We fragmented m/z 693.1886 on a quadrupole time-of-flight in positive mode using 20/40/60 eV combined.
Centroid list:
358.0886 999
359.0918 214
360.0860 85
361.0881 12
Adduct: [2M+Na]+
Neutral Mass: 335.0991
Formula: C17H18FNO3S
